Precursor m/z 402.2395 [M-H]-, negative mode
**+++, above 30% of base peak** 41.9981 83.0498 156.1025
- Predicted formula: C22H33N3O4
- Assign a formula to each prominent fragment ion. 156.1025 C8H14NO2-, 83.0498 C5H7O-, 41.9981 CNO-
- Candidate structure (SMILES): O=C(CCc1ccc(CNC(C(=O)OC2CCCC2)C2CCCCC2)cn1)NO
- Compound: HDAC-IN-3
- MS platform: Orbitrap ID-X
- Energy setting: 60% (normalized)
